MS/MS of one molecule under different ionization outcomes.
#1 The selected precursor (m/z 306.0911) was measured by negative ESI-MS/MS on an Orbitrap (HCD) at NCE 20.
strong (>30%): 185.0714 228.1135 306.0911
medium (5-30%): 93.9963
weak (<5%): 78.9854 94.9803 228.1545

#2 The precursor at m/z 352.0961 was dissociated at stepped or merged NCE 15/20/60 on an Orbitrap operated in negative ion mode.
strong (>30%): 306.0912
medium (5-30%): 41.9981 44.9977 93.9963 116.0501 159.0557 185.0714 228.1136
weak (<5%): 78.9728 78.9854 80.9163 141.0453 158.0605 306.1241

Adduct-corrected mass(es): 307.0984 from 306.0911 as [M-H]-, 307.0979 from 352.0961 as [M+HCOO]-.
{"formula": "C14H17N3O3S", "fragments": "from the [M-H]- precursor, 228.1135 C13H14N3O-; 185.0714 C11H9N2O-; 93.9963 CH4NO2S-; 78.9854 CH3O2S-", "smiles": "CS(=O)(=O)N1CCN(C(=O)c2cccc3cc[nH]c23)CC1"}
